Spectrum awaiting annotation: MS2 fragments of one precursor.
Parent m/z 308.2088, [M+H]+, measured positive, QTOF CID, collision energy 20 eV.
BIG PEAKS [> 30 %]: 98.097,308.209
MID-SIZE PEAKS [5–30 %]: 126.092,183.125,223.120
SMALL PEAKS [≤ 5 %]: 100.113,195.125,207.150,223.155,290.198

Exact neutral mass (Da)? 307.2008. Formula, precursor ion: C15H26N5O2+. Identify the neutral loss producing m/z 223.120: C5H11N. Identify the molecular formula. C15H25N5O2. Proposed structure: CCN(CC(=O)N1CC(OC)CC1c1nc(C)n[nH]1)C1CC1. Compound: 2-[cyclopropyl(ethyl)amino]-1-[(2S,4R)-4-methoxy-2-(3-methyl-1H-1,2,4-triazol-5-yl)pyrrolidin-1-yl]ethan-1-one.
